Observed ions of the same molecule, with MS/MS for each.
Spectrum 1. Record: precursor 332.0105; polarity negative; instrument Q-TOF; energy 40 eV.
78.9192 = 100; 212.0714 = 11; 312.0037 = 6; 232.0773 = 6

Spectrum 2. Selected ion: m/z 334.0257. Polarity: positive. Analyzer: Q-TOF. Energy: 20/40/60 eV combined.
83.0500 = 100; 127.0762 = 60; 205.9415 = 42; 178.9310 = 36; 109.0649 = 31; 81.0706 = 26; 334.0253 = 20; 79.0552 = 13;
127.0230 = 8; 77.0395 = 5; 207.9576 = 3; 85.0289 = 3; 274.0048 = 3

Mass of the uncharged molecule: 333.0178 from 332.0105 as [M-H]-, 333.0184 from 334.0257 as [M+H]+.
Q: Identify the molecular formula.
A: C13H14BrF2NO2
Q: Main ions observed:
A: from the [M-H]- precursor, 312.0037 C13H12BrFNO2-; 232.0773 C13H11FNO2-; 212.0714 C13H10NO2-; 78.9192 Br-
Q: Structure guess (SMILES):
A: O=C(CCC1CCOC1)Nc1cc(Br)c(F)cc1F
